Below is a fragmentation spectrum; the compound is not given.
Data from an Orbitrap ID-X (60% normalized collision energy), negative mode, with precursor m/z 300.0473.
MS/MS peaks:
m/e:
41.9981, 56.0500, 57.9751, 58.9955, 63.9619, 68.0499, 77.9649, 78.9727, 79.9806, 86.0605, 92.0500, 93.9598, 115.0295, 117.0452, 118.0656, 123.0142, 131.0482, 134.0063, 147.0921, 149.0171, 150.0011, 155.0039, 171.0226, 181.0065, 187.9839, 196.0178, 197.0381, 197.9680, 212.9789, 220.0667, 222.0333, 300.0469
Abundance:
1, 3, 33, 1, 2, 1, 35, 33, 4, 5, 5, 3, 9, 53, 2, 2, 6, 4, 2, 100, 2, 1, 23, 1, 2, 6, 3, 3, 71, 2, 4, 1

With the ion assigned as [M-H]-, the free molecule has mass 300.0473 + 1.0073 = 301.0546.
A 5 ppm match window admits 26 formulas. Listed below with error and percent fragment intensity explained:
C10H17ClFNO4S -1.7 ppm, 63%
C11H15N3O3S2 -3.0 ppm, 100%
C9H9F2N7OS -3.8 ppm, 63%
C11H12FN3O4S +4.4 ppm, 82%
No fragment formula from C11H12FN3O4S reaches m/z 212.9789, yet C11H15N3O3S2 explains it as C7H5N2O2S2-.
Highest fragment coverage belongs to C11H15N3O3S2, which deviates by -3.0 ppm and has RDBE 6.
Key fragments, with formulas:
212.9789 C7H5N2O2S2-, loss of morpholine (C4H9NO)
149.0171 C7H5N2S-, loss of C4H9NO3S
78.9727 HNO2S-, loss of C11H13N2OS
77.9649 NO2S-, loss of C11H14N2OS
57.9751 CNS-, loss of C10H14N2O3S
ID: NS(=O)(=O)c1ccc(NC(=S)N2CCOCC2)cc1  FORMULA: C11H15N3O3S2
